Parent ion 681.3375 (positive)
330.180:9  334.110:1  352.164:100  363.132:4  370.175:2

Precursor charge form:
[2M+Na]+
What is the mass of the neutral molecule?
329.1739
Based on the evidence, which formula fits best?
C18H23N3O3
Which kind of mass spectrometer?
Bruker timsTOF Pro 2
Which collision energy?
20/40/60 eV combined
Collision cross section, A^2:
256.7
